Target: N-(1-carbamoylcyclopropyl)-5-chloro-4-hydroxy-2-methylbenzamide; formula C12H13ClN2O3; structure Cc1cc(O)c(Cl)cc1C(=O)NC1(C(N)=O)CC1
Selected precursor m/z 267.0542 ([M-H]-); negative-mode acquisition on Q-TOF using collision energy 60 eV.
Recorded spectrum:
75.0233;0.07 (C6H3-)
79.0183;0.05
93.0345;0.03 (C6H5O-)
102.0350;0.03 (C7H4N-)
105.0351;0.24 (C7H5O-)
111.0186;0.03 (C4H3N2O2-)
130.0298;0.17 (C8H4NO-)
131.0367;0.09
140.0032;1.00 (C7H5ClO-)
141.0105;0.76 (C7H6ClO-)
160.0431;0.03
166.0064;0.82 (C8H5ClNO-)
184.0387;0.02
Collision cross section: 162.3
